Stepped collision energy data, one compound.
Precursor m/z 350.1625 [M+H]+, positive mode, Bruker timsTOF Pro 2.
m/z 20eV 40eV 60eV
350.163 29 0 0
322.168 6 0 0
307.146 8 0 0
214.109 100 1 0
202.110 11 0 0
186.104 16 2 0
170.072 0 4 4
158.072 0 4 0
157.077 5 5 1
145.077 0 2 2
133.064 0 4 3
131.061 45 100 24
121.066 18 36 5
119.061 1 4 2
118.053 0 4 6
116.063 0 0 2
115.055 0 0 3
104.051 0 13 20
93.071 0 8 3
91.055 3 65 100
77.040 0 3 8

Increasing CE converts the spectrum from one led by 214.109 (C11H12N5+) to one led by 91.055 (C7H7+).
- Main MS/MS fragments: 214.109 C11H12N5+, 202.110 C10H12N5+, 121.066 C8H9O+, 104.051 C7H6N+, 91.055 C7H7+
- Best-fit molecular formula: C19H19N5O2
- Annotated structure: Cc1ccccc1OCC(=O)Nc1ccccc1-c1nnnn1C1CC1
